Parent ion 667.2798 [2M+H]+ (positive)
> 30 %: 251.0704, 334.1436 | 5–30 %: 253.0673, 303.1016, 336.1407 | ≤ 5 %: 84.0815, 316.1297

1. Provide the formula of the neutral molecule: C16H20ClN5O
2. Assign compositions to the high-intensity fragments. 334.1436 C16H21ClN5O+, 303.1016 C15H16ClN4O+
3. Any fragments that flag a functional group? 84.0815 = tetrahydropyridinium (piperidine type)
4. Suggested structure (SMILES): CNC1CCN(C(=O)c2nc(C)n(-c3ccc(Cl)cc3)n2)CC1
5. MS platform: Bruker timsTOF Pro 2
6. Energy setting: 40 eV
7. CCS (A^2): 248.2
